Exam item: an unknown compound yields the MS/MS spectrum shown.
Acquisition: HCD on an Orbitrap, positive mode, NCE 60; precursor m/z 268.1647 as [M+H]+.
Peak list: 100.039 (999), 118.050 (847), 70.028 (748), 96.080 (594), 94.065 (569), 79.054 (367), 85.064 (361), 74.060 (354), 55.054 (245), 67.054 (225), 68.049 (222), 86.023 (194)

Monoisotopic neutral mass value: 267.1583
For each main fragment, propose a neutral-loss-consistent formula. 100.039 C4H6NO2+; 96.080 C6H10N+; 94.065 C6H8N+; 85.064 C5H9O+; 79.054 C6H7+; 74.060 C3H8NO+; 70.028 C3H4NO+; 55.054 C4H7+
m/z 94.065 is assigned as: C6H8N+
The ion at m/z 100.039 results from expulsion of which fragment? C9H16N2O
Assigned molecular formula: C13H21N3O3
Annotated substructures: amide; methoxy; primary amine; pyrrolidine
Putative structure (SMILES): C1CC(OC)CN1C(=O)C(=O)N1CC(N)C2(CC2)C1
